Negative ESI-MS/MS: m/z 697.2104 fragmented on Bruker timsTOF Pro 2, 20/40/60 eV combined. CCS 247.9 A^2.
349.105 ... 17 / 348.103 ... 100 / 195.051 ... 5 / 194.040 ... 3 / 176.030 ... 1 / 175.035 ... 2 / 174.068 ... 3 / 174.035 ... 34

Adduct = [2M-H]-
Neutral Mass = 349.1096
Formula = C16H19N3O4S
Groups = carboxylic acid; sulfonamide; benzene ring; pyrazole
Smiles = CCn1cc(NS(=O)(=O)c2cc(C(=O)O)cc3c2CCCC3)cn1
